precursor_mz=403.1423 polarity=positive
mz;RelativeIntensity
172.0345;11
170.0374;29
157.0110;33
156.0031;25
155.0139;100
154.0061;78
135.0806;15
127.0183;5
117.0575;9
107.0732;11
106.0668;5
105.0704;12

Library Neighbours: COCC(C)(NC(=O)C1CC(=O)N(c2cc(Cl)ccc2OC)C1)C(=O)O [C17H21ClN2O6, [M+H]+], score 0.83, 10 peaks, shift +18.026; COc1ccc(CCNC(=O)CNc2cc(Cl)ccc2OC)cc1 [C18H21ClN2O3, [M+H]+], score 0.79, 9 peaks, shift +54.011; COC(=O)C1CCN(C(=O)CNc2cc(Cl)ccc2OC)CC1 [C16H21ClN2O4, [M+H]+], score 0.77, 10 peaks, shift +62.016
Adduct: [M+H]+
Candidate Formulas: C21H23ClN2O4 (+1.0 ppm), C21H26Cl2F2O (+5.3 ppm), C17H18F4N4O3 (+8.8 ppm); 167 CHNOPSFCl formulas within 10 ppm
Formula: C21H23ClN2O4
Smiles: COc1ccc(CCNC(=O)C2CC(=O)N(c3cc(Cl)ccc3OC)C2)cc1
Instrument: Bruker timsTOF Pro 2
Collision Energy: 60 eV
Ccs: 188.6
